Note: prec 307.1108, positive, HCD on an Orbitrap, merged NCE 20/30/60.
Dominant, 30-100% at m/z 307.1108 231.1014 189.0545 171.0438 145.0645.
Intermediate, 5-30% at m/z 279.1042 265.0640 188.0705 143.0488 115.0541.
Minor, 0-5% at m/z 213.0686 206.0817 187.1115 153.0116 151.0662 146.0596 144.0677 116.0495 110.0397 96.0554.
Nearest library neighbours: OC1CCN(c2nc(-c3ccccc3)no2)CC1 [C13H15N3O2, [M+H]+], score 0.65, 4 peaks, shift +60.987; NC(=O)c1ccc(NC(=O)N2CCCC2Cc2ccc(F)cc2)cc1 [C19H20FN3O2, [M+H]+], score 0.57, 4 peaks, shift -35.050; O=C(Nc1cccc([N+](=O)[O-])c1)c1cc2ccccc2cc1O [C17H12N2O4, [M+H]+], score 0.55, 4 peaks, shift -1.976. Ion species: [M+H]+. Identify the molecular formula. C15H18N2O3S. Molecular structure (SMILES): CC(C)OC(=O)C1C2NC(=S)NC1(C)Oc1ccccc12.
